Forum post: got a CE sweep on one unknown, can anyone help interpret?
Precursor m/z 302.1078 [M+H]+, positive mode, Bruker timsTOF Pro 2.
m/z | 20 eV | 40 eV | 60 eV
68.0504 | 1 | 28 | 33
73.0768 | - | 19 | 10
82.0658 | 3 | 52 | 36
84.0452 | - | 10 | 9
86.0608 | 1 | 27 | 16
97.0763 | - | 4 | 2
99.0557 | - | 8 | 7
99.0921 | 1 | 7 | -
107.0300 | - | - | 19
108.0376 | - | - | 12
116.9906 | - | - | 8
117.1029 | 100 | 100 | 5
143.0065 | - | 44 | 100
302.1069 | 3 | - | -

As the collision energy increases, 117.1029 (C5H13N2O+) gives way to 143.0065 (C7H5ClF+) as the dominant ion.
Molecular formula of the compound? C13H17ClFN3O2. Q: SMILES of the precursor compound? CN(C(=O)NCc1c(F)cccc1Cl)C1CNCC1O. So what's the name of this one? 1-[(2-chloro-6-fluorophenyl)methyl]-3-[(3S,4S)-4-hydroxypyrrolidin-3-yl]-3-methylurea.
